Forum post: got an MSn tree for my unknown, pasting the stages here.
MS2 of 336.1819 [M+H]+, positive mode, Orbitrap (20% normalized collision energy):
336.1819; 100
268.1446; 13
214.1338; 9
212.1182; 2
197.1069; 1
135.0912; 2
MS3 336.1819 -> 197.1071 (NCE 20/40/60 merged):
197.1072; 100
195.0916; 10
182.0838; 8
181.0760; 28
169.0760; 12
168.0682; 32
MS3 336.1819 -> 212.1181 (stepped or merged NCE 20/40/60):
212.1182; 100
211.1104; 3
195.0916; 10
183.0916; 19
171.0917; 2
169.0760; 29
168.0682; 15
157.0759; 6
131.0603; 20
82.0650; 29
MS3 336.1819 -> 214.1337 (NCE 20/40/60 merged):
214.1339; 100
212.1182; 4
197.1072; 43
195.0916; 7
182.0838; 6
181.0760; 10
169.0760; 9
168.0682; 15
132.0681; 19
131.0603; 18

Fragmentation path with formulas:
C19H22N5O+ -(C6H9N3O)-> C13H13N2+
C19H22N5O+ -(C6H8N2O)-> C13H14N3+
C19H22N5O+ -(C6H6N2O)-> C13H16N3+
FORMULA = C19H21N5O
SMILES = CC(C(=O)N1CCC(c2ccc3cccnc3n2)CC1)n1cccn1
